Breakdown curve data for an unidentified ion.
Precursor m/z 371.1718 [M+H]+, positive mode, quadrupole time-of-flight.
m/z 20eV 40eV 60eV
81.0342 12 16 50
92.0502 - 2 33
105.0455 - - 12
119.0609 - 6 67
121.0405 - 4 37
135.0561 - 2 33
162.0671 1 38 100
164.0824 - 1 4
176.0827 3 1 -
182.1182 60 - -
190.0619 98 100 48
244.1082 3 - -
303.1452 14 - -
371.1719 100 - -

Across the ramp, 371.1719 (C19H23N4O4+) is the base peak at the low end and 162.0671 (C8H8N3O+) at the high end.
State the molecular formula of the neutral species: C19H22N4O4. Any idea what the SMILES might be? C(c1ccco1)N(CC1CCCO1)C(=O)Nc1cc(-c2ccco2)nn1C.
